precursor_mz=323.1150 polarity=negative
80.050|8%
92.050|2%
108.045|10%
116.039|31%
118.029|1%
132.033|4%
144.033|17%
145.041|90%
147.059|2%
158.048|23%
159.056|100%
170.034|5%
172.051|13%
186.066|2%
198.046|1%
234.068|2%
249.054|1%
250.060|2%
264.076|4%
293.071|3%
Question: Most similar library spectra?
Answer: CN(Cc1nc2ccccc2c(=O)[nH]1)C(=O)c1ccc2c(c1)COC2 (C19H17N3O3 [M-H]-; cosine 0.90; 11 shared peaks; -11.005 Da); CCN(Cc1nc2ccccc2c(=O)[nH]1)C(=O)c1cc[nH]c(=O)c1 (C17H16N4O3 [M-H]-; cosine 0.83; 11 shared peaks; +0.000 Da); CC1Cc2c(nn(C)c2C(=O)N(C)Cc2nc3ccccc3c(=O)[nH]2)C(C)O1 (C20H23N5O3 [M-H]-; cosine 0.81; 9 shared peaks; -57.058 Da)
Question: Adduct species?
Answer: [M-H]-
Question: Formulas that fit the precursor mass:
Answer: C17H16N4O3 (+0.1 ppm), C9H18ClFN8O2 (-0.8 ppm), C14H23ClF2N2S (-4.9 ppm), C13H20N6S2 (+9.8 ppm); 51 CHNOPSFCl formulas within 10 ppm
Question: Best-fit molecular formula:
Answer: C17H16N4O3
Question: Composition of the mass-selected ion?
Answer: C17H15N4O3-
Question: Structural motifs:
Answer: amide; benzene ring; pyridine; pyrimidine
Question: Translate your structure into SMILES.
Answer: CN(Cc1nc2ccccc2c(=O)[nH]1)C(=O)c1ccn(C)c(=O)c1
Question: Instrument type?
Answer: Bruker timsTOF Pro 2
Question: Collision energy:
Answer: 60 eV
Question: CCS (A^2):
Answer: 179.8
